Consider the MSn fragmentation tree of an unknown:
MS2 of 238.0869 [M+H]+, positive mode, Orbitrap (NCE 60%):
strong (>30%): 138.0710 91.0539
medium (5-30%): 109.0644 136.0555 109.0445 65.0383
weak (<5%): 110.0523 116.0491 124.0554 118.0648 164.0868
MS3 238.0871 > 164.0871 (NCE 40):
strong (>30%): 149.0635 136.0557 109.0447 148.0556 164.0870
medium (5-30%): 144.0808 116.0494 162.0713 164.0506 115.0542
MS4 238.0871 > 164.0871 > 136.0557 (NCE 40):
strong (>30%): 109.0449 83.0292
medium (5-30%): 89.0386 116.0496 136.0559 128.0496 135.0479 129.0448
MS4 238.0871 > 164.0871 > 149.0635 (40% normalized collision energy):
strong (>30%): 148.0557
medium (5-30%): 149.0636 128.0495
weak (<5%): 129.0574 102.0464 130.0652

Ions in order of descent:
C12H13FNO3+ -(C2H2O3)-> C10H11FN+ -(C2H4)-> C8H7FN+
C12H13FNO3+ -(C2H2O3)-> C10H11FN+ -(CH3)-> C9H8FN+
formula: C12H12FNO3
smiles: Cc1ccc(N2CC(C(=O)O)CC2=O)c(F)c1
